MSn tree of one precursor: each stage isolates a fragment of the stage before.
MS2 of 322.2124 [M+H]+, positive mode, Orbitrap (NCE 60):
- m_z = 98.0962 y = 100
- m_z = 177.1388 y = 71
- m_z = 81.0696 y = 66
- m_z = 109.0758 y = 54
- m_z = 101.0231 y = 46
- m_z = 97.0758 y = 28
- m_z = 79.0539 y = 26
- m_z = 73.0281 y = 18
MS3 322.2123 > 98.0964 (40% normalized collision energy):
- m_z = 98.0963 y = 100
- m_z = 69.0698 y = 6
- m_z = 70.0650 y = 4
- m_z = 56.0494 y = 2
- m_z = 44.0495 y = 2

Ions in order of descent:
C17H28N3O3+ -(C11H16N2O3)-> C6H12N+
Question: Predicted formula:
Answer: C17H27N3O3
Question: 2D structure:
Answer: CCOC(=O)CCC(=O)N1CCC(Cn2nc(C)cc2C)CC1
